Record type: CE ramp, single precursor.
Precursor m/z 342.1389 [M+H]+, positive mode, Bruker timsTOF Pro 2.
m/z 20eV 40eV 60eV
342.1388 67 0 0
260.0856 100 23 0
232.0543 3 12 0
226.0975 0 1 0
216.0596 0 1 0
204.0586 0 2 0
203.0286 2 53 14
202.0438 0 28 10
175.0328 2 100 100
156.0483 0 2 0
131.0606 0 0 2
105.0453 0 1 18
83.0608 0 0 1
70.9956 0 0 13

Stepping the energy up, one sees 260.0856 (C13H14N3OS+) lose its lead to 175.0328 (C9H7N2S+).
Q: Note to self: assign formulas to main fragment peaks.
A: 260.0856 C13H14N3OS+, 232.0543 C11H10N3OS+, 203.0286 C10H7N2OS+, 202.0438 C10H8N3S+, 175.0328 C9H7N2S+, 105.0453 C6H5N2+
Q: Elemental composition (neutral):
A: C17H19N5OS
Q: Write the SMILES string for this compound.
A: Cc1nccn1CCCNC(=O)Cc1csc(-c2ccccn2)n1
